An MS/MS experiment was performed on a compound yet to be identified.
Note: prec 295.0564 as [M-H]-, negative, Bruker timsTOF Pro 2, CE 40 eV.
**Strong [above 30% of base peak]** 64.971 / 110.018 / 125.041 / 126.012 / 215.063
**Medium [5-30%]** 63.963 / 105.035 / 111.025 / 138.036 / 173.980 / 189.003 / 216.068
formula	C13H13FN2O3S
smiles	COc1cc(S(=O)(=O)NCc2ccncc2)ccc1F
